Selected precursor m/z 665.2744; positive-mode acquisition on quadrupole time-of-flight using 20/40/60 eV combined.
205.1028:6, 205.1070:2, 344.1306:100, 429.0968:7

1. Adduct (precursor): [2M+Na]+
2. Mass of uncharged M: 321.1413
3. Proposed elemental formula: C12H18F3N5O2
